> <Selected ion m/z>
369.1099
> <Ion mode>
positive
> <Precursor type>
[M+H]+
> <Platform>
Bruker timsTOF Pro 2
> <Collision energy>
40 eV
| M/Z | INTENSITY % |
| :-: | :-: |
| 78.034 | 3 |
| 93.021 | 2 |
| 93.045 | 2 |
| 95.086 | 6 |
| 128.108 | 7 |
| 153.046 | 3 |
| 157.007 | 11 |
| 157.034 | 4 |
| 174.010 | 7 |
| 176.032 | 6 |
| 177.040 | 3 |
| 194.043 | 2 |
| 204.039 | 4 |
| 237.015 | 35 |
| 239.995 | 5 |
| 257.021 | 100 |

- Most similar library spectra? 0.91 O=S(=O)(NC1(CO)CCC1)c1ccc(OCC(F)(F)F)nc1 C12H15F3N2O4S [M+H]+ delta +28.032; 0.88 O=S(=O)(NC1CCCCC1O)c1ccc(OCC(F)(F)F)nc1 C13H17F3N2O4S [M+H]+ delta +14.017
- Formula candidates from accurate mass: C16H21Cl2F3N2 (-2.1 ppm), C14H19F3N2O4S (+2.3 ppm), C16H20ClF3O4 (+6.5 ppm); 139 CHNOPSFCl formulas within 10 ppm
- Top-ranked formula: C14H19F3N2O4S
- The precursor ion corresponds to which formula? C14H20F3N2O4S+
- Annotate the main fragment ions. 257.021 C7H8F3N2O3S+, 176.032 C7H5F3NO+, 157.007 C5H5N2O2S+, 128.108 C7H14NO+, 95.086 C7H11+
- What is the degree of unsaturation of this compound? 5
- What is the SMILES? O=S(=O)(NC1CCC(CO)CC1)c1ccc(OCC(F)(F)F)nc1
- Which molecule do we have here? N-[(1r,4r)-4-(hydroxymethyl)cyclohexyl]-6-(2,2,2-trifluoroethoxy)pyridine-3-sulfonamide
